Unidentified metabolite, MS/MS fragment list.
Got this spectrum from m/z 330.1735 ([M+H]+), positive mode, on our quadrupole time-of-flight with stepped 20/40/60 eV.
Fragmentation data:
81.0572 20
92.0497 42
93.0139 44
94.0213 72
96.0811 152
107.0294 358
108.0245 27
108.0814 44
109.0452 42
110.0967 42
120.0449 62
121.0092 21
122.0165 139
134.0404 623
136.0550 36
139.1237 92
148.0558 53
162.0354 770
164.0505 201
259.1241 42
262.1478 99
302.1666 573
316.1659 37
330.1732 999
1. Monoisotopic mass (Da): 329.1652
2. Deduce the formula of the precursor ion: C17H21FN5O+
3. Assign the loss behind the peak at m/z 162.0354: C8H16N4
4. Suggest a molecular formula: C17H20FN5O
5. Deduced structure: O=C(c1cc(-n2ccnn2)ccc1F)N1CC2CN(C)CC2(C)C1
